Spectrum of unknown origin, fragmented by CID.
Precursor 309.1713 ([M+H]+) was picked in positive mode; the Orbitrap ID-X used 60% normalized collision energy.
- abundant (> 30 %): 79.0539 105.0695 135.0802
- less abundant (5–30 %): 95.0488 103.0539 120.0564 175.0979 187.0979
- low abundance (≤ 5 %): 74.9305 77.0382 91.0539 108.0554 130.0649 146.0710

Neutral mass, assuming [M+H]+: 309.1713 - 1.0073 = 308.1640 Da.
Candidate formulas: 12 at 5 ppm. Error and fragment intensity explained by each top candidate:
C18H20N4O +1.0 ppm, 99%
C15H21FN4O2 -2.7 ppm, 99%
C16H25N2O2P -4.4 ppm, 93%
C17H25ClN2O -4.9 ppm, 93%
Coverage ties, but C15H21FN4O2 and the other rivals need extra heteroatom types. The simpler C18H20N4O is right (+1.0 ppm; RDBE 11).
Peak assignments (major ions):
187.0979 C10H11N4+, loss of C8H10O
175.0979 C9H11N4+, loss of C9H10O
135.0802 C9H11O+, loss of C9H10N4
105.0695 C8H9+, loss of C10H12N4O
103.0539 C8H7+, loss of C10H14N4O
95.0488 C6H7O+, loss of C12H14N4
79.0539 C6H7+, loss of C12H14N4O
Substructures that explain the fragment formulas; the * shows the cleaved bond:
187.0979 *CNc1nccn2nc(C3CC3)cc12
175.0979 *Nc1nccn2nc(C3CC3)cc12
135.0802 *CCc1cccc(OC)c1
105.0695 *CCc1cccc(*)c1
The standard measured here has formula C18H20N4O and structure COc1cccc(CCNc2nccn3nc(C4CC4)cc23)c1.
